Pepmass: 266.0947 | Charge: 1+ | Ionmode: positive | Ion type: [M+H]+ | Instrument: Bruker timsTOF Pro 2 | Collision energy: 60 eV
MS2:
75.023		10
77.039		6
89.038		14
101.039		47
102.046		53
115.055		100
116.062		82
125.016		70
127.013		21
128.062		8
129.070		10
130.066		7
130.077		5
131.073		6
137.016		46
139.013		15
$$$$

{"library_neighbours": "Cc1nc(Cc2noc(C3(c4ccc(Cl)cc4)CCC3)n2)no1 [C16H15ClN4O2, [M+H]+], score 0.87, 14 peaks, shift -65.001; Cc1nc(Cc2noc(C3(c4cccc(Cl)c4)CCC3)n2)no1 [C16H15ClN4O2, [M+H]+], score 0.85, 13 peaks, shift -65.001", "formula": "C14H16ClNO2", "groups": "amide; alcohol; benzene ring; aryl chloride", "smiles": "O=C(N1CC(O)C1)C1(c2ccc(Cl)cc2)CCC1"}
